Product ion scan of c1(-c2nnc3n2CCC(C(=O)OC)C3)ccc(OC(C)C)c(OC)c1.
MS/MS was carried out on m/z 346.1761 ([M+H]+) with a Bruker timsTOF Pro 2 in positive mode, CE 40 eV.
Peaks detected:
229.085 15
244.109 14 = C13H14N3O2+
261.111 6
289.106 98 = C14H15N3O4+
302.114 4 = C15H16N3O4+
304.129 100 = C15H18N3O4+
346.177 2 = C18H24N3O4+
